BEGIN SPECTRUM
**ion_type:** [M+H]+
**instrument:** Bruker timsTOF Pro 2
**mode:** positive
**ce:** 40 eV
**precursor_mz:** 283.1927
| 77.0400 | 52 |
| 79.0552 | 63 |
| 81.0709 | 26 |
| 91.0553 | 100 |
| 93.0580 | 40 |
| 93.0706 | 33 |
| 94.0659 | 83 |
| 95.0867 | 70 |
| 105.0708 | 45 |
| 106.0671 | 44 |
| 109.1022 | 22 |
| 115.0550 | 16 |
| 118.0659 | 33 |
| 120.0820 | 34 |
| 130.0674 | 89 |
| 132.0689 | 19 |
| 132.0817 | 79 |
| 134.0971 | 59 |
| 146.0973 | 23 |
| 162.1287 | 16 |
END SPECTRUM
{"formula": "C17H22N4", "diagnostic_ions": "77.0400 = phenyl", "smiles": "c1ccc(-n2cc(CNC3CCC4(CC3)CC4)nn2)cc1"}
